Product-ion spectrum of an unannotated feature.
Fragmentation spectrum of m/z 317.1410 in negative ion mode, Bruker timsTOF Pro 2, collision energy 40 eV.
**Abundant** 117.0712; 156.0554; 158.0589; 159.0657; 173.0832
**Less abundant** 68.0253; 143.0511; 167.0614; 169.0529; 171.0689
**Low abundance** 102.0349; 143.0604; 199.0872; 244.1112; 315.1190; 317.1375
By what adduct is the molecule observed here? [M-H]-
Provide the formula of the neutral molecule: C19H18N4O
SMILES: Cn1cnnc1-c1ccccc1NC(=O)C1CC1c1ccccc1
Compound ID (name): N-[2-(4-methyl-4H-1,2,4-triazol-3-yl)phenyl]-2-phenylcyclopropane-1-carboxamide
